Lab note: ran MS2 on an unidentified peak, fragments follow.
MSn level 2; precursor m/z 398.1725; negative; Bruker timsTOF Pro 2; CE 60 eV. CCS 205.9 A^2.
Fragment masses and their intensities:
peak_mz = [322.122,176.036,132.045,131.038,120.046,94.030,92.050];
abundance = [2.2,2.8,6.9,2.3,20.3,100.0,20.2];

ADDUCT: [M-H]-
NEUTRAL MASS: 399.1794
PRECURSOR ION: C21H24N3O5-
FRAGMENTS: 132.045 C8H6NO-; 120.046 C7H6NO-; 94.030 C5H4NO-; 92.050 C6H6N-
FORMULA: C21H25N3O5
RDBE: 11
GROUPS: amide, methoxy, benzene ring, pyridine, morpholine
SMILES: COCCn1cc(C(=O)Nc2cccc(C(=O)N3CCOCC3)c2C)ccc1=O
